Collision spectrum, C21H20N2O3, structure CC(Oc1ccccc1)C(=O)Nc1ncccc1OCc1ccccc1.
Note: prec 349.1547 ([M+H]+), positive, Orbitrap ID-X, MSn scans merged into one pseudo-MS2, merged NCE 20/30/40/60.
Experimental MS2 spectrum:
(349.1532,11) C21H21N2O3+
(201.1021,4) C12H13N2O+
(165.0658,21) C8H9N2O2+
(137.0708,9) C7H9N2O+
(111.0551,3) C5H7N2O+
(110.0474,12) C5H6N2O+
(91.0540,100) C7H7+
(82.0524,6) C4H6N2+
(65.0385,44) C5H5+
(63.0228,5) C5H3+
(54.0338,3) C3H4N+
(51.0229,5)
